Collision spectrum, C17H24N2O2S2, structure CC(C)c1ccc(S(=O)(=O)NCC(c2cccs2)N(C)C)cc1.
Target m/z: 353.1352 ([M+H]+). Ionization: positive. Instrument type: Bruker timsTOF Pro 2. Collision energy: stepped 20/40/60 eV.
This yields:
125.030 → 100 C6H7NS+
91.054 → 55 C7H7+
308.078 → 53 C15H18NO2S2+
119.086 → 44 C9H11+
124.022 → 24 C6H6NS+
97.011 → 22 C5H5S+
183.048 → 17 C9H11O2S+
80.049 → 17
CCS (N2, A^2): 185.6
